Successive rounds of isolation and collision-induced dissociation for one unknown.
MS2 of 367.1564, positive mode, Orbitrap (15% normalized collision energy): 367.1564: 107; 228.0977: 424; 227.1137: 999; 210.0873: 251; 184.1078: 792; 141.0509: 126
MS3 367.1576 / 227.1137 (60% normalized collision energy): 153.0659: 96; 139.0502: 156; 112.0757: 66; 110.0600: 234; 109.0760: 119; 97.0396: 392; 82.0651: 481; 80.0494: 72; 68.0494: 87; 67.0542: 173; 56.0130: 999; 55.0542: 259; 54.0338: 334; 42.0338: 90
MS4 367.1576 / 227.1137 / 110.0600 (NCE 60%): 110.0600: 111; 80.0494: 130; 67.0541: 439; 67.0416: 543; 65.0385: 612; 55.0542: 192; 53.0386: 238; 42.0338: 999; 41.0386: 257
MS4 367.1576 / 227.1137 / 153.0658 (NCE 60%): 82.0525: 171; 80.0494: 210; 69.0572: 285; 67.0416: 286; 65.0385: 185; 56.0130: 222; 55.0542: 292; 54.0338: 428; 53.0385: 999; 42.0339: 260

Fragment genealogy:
C17H21F2N4O3+, minus C8H6F2 gives C9H15N4O3+, minus C3H7N3O2 gives C6H8NO+
C17H21F2N4O3+, minus C8H6F2 gives C9H15N4O3+, minus C2H6N2O gives C7H9N2O2+
Adduct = [M+H]+
Formula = C17H20F2N4O3
Smiles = c1(F)c(F)cccc1C(C)NC(=O)N1CCC2(CC1)NC(=O)N(C)C2=O
